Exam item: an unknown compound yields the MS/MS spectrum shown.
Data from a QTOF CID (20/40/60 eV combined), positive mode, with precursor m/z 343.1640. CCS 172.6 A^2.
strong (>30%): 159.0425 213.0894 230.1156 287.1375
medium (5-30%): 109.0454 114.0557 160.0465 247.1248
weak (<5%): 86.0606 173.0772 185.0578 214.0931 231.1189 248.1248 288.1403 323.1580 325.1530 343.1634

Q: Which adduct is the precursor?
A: [M+H]+
Q: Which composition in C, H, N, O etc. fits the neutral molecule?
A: C17H21F3N2O2
Q: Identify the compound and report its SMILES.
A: CCC(=O)NCC(=O)NCC1(c2cccc(C(F)(F)F)c2)CCC1
